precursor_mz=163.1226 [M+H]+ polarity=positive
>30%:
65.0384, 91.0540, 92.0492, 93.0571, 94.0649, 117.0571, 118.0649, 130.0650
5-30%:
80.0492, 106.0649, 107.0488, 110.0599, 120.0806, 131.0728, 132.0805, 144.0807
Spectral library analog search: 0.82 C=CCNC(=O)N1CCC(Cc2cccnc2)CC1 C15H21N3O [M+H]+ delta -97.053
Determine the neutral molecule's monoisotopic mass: 162.1157
Provide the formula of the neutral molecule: C10H14N2
Note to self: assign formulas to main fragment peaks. 130.0650 C9H8N+, 118.0649 C8H8N+, 117.0571 C8H7N+, 94.0649 C6H8N+, 93.0571 C6H7N+, 92.0492 C6H6N+, 91.0540 C7H7+, 65.0384 C5H5+
Compound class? Alkaloids and derivatives
Substructures: secondary amine, pyridine, piperidine
SMILES: c1cncc(C2CCCCN2)c1
Annotated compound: 3-(piperidin-2-yl)pyridine
It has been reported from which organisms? Nicotiana glauca, Anabasis aphylla, among others
MS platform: Orbitrap ID-X
Which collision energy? NCE 60%
